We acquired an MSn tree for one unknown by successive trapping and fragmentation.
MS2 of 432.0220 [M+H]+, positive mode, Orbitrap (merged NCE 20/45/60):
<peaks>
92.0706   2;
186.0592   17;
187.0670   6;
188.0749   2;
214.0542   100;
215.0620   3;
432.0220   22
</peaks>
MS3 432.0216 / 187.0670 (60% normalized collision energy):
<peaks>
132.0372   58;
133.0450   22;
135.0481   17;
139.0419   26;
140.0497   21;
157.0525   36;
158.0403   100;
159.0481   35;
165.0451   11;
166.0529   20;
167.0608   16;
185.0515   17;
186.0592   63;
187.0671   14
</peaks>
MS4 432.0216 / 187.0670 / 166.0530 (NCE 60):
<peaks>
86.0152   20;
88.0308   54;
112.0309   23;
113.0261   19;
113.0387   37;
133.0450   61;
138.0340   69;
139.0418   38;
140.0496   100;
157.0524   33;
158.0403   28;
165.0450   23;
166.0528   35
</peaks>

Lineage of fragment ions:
C15H16FIN3O3+, minus C4H8INO3 gives C11H8FN2+, minus FH2 gives C11H6N2+
Question: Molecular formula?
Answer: C15H15FIN3O3
Question: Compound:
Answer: Pimasertib
Question: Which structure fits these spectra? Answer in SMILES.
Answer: O=C(NCC(O)CO)c1ccncc1Nc1ccc(I)cc1F
